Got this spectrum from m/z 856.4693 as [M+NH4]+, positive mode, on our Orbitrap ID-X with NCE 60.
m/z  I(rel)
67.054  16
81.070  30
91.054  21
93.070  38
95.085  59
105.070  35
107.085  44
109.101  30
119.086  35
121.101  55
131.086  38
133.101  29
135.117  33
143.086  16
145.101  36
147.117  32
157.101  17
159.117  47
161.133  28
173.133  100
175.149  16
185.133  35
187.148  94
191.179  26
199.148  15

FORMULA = C43H66O16
SMILES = COC(=O)C1(C)CCC2(C(=O)OC3OC(CO)C(O)C(O)C3O)CCC3(C)C(=CCC4C5(C)CCC(OC6OC(C(=O)O)C(O)C(O)C6O)C(C)(C)C5CCC43C)C2C1
